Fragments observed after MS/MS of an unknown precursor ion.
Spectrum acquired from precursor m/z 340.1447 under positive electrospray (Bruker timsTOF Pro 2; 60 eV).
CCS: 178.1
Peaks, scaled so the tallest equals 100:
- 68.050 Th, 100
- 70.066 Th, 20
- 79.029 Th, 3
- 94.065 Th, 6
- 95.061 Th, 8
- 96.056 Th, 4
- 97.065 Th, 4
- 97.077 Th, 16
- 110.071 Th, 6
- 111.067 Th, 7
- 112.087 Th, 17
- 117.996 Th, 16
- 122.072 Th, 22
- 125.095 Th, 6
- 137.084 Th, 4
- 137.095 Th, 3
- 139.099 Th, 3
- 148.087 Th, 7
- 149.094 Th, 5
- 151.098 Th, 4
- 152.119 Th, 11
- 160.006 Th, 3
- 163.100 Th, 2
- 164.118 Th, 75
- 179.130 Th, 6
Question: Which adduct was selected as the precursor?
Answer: [M+H]+
Question: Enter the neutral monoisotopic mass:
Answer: 339.1365
Question: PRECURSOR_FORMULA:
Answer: C14H22N5O3S+
Question: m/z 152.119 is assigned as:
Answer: C8H14N3+
Question: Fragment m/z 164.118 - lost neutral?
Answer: C5H8N2O3S
Question: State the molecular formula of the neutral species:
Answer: C14H21N5O3S
Question: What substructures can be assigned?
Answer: sulfonamide
Question: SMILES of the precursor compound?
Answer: c1(S(=O)(=O)NC2CCCn3nc(C(C)C)nc32)c(C)noc1C
